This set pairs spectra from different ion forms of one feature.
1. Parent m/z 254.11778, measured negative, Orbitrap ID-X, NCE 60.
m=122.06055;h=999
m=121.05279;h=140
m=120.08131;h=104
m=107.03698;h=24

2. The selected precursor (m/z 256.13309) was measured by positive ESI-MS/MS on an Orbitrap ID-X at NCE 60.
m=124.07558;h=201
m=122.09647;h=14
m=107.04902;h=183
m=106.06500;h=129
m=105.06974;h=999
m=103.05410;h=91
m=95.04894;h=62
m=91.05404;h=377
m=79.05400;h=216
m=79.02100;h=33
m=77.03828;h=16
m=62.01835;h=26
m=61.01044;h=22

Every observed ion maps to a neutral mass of 255.1251 from 254.11778 as [M-H]-, 255.1258 from 256.13309 as [M+H]+.
Q: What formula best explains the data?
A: C16H17NO2
Q: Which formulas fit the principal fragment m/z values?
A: from the [M+H]+ precursor, 124.07558 C7H10NO+; 107.04902 C7H7O+; 105.06974 C8H9+; 91.05404 C7H7+; 79.05400 C6H7+
Q: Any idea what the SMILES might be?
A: Cc1ccc(O)c(NC(=O)CCc2ccccc2)c1
